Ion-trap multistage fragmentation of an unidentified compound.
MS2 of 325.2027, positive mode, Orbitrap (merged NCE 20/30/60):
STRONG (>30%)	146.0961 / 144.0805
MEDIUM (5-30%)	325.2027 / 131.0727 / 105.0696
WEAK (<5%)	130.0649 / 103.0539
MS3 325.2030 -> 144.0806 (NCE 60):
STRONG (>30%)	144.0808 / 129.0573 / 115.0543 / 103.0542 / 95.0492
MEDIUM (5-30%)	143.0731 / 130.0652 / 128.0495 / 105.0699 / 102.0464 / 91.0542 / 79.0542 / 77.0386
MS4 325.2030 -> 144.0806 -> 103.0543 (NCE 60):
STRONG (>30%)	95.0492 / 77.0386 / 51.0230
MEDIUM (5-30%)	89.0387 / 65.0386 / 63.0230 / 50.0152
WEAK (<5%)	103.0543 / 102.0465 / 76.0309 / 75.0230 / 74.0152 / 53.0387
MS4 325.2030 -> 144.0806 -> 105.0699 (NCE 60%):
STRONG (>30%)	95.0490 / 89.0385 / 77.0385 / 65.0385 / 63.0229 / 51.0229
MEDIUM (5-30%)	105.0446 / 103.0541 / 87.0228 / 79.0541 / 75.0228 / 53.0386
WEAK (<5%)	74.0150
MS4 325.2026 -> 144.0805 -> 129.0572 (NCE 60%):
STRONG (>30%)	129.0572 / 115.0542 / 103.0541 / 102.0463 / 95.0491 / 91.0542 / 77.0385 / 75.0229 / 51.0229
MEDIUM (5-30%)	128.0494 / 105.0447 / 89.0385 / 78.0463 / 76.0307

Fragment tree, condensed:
C19H25N4O+ -(C9H15N3O)-> C10H10N+ -(C2H3N)-> C8H7+
C19H25N4O+ -(C9H15N3O)-> C10H10N+ -(C2HN)-> C8H9+
C19H25N4O+ -(C9H15N3O)-> C10H10N+ -(CH3)-> C9H7N+
- Adduct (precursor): [M+H]+
- Elemental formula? C19H24N4O
- Propose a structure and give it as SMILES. CN1Cc2ccccc2C(NC(=O)c2ccnn2C2CCCC2)C1
